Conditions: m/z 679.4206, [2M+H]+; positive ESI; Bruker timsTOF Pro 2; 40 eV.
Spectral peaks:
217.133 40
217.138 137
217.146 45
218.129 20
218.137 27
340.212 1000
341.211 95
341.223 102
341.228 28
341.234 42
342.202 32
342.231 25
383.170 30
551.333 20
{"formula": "C19H25N5O", "smiles": "CCN1CCN(c2ccc(C(=O)N3CCc4[nH]ncc4C3)cc2)CC1"}
